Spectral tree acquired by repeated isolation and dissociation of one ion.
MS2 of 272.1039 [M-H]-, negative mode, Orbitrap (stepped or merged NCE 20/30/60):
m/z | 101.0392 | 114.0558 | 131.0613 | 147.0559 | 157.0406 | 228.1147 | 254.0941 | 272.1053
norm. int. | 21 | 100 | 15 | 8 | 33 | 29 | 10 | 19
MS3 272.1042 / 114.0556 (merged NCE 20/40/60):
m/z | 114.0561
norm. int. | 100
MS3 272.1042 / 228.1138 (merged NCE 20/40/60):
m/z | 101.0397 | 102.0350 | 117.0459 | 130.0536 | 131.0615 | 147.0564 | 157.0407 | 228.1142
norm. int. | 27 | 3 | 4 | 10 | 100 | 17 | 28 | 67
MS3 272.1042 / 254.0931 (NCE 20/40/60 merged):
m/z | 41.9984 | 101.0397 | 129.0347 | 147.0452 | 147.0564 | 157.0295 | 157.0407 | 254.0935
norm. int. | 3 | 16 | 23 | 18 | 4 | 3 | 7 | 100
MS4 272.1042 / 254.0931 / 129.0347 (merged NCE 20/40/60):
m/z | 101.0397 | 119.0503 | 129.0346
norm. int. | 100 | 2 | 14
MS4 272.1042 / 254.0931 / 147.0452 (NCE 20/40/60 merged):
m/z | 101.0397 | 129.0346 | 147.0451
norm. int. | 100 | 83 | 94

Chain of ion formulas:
C14H14N3O3-, minus C9H6N2O gives C5H8NO2-
C14H14N3O3-, minus CO2 gives C13H14N3O-
C14H14N3O3-, minus H2O gives C14H12N3O2-
formula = C14H15N3O3
smiles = O=C(O)C1CCCN1C(=O)Cc1[nH]nc2ccccc12
